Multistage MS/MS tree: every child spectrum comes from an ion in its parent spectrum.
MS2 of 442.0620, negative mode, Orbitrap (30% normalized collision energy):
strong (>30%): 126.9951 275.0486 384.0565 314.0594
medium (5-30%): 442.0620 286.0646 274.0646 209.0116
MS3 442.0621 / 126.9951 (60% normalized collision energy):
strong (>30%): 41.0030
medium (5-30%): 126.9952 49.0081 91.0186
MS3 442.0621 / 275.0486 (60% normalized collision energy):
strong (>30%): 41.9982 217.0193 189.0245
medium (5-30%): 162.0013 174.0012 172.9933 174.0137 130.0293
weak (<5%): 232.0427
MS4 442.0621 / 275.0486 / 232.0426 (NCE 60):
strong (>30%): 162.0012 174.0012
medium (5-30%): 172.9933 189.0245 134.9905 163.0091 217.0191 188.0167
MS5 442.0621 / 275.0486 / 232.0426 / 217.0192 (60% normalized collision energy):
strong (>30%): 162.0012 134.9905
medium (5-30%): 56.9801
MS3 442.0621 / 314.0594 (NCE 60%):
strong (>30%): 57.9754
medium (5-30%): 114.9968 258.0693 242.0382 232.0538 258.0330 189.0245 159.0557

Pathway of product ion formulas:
C21H17ClN3O4S-, minus C15H13N3O3S gives C6H4ClO-
Q: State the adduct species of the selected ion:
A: [M-H]-
Q: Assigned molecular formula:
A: C21H18ClN3O4S
Q: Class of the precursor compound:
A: Organoheterocyclic compounds > Benzoxazines > Benzoxazinones
Q: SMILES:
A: Cc1sc(NC(=O)COc2ccc(Cl)cc2)nc1-c1ccc2c(c1)NC(=O)C(C)O2
